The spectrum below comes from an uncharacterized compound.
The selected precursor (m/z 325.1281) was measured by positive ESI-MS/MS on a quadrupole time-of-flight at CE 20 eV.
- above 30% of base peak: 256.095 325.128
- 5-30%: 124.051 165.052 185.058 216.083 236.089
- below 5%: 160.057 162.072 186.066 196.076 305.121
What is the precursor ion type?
[M+H]+
Best-fit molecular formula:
C15H15F3N4O
Annotation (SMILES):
O=C(CCn1ccnn1)NC1CC1c1ccccc1C(F)(F)F
